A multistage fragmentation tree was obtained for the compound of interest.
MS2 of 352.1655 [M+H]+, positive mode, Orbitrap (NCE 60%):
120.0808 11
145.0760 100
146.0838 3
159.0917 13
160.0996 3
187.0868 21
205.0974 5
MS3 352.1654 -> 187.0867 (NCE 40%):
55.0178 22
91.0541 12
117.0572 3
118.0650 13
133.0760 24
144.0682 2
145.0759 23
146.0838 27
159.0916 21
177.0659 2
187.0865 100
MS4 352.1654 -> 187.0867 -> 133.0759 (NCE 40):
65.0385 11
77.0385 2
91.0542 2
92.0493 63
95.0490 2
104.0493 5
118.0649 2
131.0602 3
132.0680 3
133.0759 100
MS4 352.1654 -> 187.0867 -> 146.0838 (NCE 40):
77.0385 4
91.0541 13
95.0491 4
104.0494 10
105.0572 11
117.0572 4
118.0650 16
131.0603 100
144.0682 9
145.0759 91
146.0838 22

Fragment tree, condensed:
C20H22N3O3+ -(C9H11NO2)-> C11H11N2O+ -(C3H2O)-> C8H9N2+
C20H22N3O3+ -(C9H11NO2)-> C11H11N2O+ -(C2HO)-> C9H10N2+
Question: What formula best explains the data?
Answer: C20H21N3O3
Question: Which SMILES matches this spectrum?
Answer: Cn1cnc2cc(CCC(=O)NC(Cc3ccccc3)C(=O)O)ccc21
